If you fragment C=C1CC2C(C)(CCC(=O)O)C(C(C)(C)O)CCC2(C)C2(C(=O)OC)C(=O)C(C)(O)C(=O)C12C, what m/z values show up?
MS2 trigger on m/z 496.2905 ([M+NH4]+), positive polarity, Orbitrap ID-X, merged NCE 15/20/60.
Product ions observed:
productMz 133.1011 int 16 assignment C10H13+ / productMz 177.0548 int 16 assignment C10H9O3+ / productMz 365.2111 int 21 assignment C24H29O3+ / productMz 383.2221 int 18 assignment C24H31O4+ / productMz 393.2065 int 82 assignment C25H29O4+ / productMz 411.2172 int 50 assignment C25H31O5+ / productMz 425.2327 int 45 assignment C26H33O5+ / productMz 443.2432 int 100 assignment C26H35O6+
